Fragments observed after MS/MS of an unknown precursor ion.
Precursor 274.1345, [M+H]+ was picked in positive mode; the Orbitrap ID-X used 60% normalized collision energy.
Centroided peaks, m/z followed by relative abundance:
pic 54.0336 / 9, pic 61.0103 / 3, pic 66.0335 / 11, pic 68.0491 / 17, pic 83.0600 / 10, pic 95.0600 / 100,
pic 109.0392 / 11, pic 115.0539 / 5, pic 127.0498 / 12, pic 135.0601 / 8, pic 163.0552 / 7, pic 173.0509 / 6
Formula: C15H16FN3O. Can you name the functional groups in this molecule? amide; benzene ring; pyrazole; aryl fluoride. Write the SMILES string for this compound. Cc1[nH]ncc1CNC(=O)C1CC1c1ccc(F)cc1.
